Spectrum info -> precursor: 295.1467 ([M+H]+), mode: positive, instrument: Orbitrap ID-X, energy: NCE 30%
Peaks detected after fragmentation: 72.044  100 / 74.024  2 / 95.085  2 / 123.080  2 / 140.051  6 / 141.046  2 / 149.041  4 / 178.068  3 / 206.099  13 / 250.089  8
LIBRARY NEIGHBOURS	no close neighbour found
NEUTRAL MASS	294.1391
FORMULA	C12H20F2N2O4
NEUTRAL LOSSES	C2H7N (dimethylamine or ethylamine) to 250.089
SMILES	CCOC(=O)C(F)(F)C1(O)CCN(C(=O)N(C)C)CC1
